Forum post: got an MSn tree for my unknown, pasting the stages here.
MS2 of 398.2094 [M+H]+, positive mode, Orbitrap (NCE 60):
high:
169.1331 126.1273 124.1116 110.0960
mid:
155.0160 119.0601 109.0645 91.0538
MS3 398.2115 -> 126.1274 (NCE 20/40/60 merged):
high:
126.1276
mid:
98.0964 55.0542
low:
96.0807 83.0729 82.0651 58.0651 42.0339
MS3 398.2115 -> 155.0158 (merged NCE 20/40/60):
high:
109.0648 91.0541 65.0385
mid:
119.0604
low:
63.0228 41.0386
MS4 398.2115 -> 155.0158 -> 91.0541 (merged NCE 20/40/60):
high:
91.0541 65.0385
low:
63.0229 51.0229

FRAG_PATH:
C19H32N3O4S+ -(C11H16N2O4S)-> C8H16N+
C19H32N3O4S+ -(C12H25N3O2)-> C7H7O2S+ -(O2S)-> C7H7+
Assigned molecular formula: C19H31N3O4S
What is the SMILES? Cc1ccc(S(=O)(=O)NC(C(=O)NCC2(C)CCN(C)CC2)C(C)O)cc1
